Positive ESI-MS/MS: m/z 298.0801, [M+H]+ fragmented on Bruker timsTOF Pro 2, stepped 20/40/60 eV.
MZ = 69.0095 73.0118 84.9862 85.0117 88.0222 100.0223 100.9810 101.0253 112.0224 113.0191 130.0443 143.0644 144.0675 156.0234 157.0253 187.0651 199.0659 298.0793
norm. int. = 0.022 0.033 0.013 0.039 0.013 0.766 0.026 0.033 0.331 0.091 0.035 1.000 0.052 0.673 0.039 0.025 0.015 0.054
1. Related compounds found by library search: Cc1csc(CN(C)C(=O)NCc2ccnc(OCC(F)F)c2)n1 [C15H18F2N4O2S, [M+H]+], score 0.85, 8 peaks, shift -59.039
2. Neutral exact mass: 297.0718
3. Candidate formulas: C8H16N3O7P (+0.8 ppm), C18H13ClFN (+2.6 ppm), C11H15N5OS2 (+3.4 ppm), C12H16N3O2PS (+9.2 ppm); 45 CHNOPSFCl formulas within 10 ppm
4. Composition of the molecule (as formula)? C11H15N5OS2
5. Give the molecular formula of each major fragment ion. 156.0234 C5H6N3OS+, 143.0644 C6H11N2S+, 130.0443 C4H8N3S+, 112.0224 C5H6NS+, 100.0223 C4H6NS+
6. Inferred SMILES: CCc1nnc(NC(=O)N(C)Cc2scnc2C)s1
